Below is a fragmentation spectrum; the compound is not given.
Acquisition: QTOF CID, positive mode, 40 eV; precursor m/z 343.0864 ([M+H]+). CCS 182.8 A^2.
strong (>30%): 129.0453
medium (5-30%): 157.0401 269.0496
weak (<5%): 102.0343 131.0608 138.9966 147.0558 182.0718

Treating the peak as [M+H]+ leaves a neutral of 343.0864 - 1.0073 = 342.0791 Da.
Mass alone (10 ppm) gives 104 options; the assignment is C16H14N4O3S, error +1.4 ppm, RDBE 12.
Sub-formulas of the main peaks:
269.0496 C13H9N4OS+, loss of C3H6O2 (methyl acetate or propionic acid)
157.0401 C9H5N2O+, loss of C7H10N2O2S
129.0453 C8H5N2+, loss of C8H10N2O3S
Fragments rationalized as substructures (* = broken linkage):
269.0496 *Cc1csc(NC(=O)c2cnc3ccccc3n2)n1
157.0401 *C(=O)c1cnc2ccccc2n1
129.0453 *c1cnc2ccccc2n1
Assigned: ethyl 2-[2-(quinoxaline-2-amido)-1,3-thiazol-4-yl]acetate / C16H14N4O3S / CCOC(=O)Cc1csc(NC(=O)c2cnc3ccccc3n2)n1
